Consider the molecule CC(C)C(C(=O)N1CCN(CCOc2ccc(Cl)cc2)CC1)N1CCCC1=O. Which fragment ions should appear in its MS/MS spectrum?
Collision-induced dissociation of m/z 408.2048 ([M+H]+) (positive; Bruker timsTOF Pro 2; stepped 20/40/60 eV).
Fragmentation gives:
abundant: 140.108 [C8H14NO+] | less abundant: 86.060 [C4H8NO+]; 168.103 [C9H14NO2+]; 408.205 [C21H31ClN3O3+] | low abundance: 98.060 [C5H8NO+]
CCS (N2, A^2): 195.6
